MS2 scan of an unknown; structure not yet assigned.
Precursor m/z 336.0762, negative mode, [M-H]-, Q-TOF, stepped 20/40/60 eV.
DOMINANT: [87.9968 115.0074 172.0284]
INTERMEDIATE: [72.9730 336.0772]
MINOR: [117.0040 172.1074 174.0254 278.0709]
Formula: C15H16ClN3O4
Smiles: CN(Cc1ccc(OCC(=O)O)cc1)C(=O)c1c(Cl)cnn1C
